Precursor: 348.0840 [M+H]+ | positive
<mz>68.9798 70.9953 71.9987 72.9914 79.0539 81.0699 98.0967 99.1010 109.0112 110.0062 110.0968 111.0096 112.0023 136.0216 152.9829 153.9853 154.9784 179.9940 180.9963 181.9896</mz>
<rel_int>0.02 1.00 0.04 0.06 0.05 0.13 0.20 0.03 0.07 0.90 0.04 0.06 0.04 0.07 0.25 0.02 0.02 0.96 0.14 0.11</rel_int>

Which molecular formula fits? C16H17N3O2S2
Anyone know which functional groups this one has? imide, urea, thiophene, thiazole
So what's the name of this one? 3-{[2-(thiophen-2-yl)-1,3-thiazol-4-yl]methyl}-1,3-diazaspiro[4.5]decane-2,4-dione
Top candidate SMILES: O=C1NC2(CCCCC2)C(=O)N1Cc1csc(-c2cccs2)n1
Which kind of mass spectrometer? Bruker timsTOF Pro 2
CE: 60 eV
CCS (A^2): 180.2
